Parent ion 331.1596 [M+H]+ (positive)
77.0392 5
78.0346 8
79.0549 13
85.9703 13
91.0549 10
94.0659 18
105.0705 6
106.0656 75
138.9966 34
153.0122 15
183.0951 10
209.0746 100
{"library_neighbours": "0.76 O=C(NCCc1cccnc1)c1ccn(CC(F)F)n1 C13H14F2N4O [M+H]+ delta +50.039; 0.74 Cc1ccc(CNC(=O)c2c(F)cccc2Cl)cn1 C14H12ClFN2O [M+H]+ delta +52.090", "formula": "C17H22N4OS", "fragments": "209.0746 C10H13N2OS+; 183.0951 C9H15N2S+; 153.0122 C6H5N2OS+; 138.9966 C5H3N2OS+; 106.0656 C7H8N+; 94.0659 C6H8N+; 91.0549 C7H7+; 78.0346 C5H4N+", "smiles": "C(=O)(NCCc1ccccn1)Nc1nc2c(s1)CCCCCC2", "instrument": "Bruker timsTOF Pro 2", "collision_energy": "60 eV", "ccs": "183.4"}
